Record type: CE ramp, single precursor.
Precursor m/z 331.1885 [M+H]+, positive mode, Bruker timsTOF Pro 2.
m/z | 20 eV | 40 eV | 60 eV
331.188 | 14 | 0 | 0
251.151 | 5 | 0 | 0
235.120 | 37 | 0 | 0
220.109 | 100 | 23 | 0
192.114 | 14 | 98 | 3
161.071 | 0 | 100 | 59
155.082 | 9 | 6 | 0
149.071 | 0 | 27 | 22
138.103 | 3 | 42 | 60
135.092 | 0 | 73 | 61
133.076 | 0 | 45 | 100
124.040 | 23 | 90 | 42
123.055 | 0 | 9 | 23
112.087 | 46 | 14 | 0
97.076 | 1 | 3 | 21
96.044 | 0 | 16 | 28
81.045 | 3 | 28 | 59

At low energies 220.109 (C11H14N3O2+) dominates the spectrum; 133.076 (C8H9N2+) does so at high energies.
Question: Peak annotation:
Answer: 235.120 C11H15N4O2+; 220.109 C11H14N3O2+; 192.114 C10H14N3O+; 161.071 C9H9N2O+; 149.071 C8H9N2O+; 138.103 C7H12N3+; 135.092 C8H11N2+; 133.076 C8H9N2+
Question: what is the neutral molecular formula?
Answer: C16H22N6O2
Question: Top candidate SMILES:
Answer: C1(=O)CC(C(=O)N(C)Cc2ncc[nH]2)C(c2cnn(C)c2C)N1C
